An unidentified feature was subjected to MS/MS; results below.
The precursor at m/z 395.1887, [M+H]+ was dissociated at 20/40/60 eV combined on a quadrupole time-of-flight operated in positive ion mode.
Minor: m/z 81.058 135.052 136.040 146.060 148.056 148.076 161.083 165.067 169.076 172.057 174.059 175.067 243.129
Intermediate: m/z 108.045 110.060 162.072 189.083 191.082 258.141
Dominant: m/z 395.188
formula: C22H23FN4O2
smiles: Cn1c(C(=O)N2Cc3cnn(-c4ccc(F)cc4)c3CC(C)(C)C2)cccc1=O
